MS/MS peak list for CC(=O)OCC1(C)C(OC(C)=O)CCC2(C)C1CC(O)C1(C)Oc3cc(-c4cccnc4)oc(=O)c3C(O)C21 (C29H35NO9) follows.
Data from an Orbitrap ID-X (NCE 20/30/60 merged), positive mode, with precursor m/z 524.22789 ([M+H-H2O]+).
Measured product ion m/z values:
INTENSE (above 30% of base peak) | 106.02848 / 148.03915 / 202.05009 [C11H8NO3+]
MODERATE (5-30%) | 160.03914 [C9H6NO2+] / 185.13255 / 203.14325 [C14H19O+] / 386.17668 [C25H24NO3+] / 404.18768 [C25H26NO4+]
